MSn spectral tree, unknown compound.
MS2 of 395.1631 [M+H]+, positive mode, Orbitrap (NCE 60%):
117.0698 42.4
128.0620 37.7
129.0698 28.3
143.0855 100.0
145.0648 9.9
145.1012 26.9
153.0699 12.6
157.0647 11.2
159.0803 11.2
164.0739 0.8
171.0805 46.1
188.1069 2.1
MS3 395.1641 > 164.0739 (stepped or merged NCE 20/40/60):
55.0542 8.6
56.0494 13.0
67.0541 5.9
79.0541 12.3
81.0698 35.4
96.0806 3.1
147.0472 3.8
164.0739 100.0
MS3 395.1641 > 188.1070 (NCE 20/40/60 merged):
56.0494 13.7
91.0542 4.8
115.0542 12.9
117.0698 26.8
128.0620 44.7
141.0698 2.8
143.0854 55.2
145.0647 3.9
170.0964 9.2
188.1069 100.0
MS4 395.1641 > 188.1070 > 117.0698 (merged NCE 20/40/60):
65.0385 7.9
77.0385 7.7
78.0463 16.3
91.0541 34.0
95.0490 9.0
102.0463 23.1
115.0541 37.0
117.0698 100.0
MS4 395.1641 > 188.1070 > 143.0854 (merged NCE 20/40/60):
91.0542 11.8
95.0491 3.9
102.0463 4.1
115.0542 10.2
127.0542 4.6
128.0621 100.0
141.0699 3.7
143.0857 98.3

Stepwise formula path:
C19H27N2O5S+ -(C13H13NO3)-> C6H14NO2S+
C19H27N2O5S+ -(C7H13NO4S)-> C12H14NO+ -(C3H5NO)-> C9H9+
C19H27N2O5S+ -(C7H13NO4S)-> C12H14NO+ -(CH3NO)-> C11H11+
1. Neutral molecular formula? C19H26N2O5S
2. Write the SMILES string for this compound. O=C(O)c1ccccc1C1CCN(C(=O)NCC2CCCCS2(=O)=O)CC1
